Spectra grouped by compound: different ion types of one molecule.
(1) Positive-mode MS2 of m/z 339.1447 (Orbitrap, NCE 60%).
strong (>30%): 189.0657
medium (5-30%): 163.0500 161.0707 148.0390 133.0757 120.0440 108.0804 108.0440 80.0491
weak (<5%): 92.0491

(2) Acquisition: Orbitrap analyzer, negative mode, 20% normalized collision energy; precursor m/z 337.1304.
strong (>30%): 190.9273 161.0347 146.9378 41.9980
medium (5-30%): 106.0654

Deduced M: 338.1374 from 339.1447 as [M+H]+; 338.1377 from 337.1304 as [M-H]-.
Question: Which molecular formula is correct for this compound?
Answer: C18H18N4O3
Question: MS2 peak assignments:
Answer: from the [M+H]+ precursor, 189.0657 C10H9N2O2+; 163.0500 C8H7N2O2+; 161.0707 C9H9N2O+; 133.0757 C8H9N2+; 108.0804 C7H10N+
Question: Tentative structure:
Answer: Cc1cccc(NC(=O)NCCn2nc(-c3ccco3)ccc2=O)c1
